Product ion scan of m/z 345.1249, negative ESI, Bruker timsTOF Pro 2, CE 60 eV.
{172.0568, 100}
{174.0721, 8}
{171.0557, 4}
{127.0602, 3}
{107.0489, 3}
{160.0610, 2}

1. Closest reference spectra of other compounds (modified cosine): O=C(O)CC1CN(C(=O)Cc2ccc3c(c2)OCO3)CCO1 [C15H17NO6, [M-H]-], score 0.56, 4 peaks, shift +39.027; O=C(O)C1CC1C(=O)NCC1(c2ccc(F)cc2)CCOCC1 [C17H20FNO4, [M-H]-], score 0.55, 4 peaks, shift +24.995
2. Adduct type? [M-H]-
3. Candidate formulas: C18H19FN2O4 (-2.0 ppm), C12H28FN2O2PS2 (+2.3 ppm), C8H21Cl2FN10 (+2.9 ppm), C12H25Cl2FN4O2 (-4.9 ppm); 78 CHNOPSFCl formulas within 10 ppm
4. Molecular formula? C18H19FN2O4
5. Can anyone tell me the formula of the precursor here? C18H18FN2O4-
6. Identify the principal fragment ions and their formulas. 174.0721 C11H9FN-, 172.0568 C11H7FN-
7. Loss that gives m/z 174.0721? C7H9NO4
8. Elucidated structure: Cn1c(C(=O)N2CCOC(C)(C(=O)O)C2)ccc1-c1ccc(F)cc1
9. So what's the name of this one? 4-[5-(4-fluorophenyl)-1-methyl-1H-pyrrole-2-carbonyl]-2-methylmorpholine-2-carboxylic acid
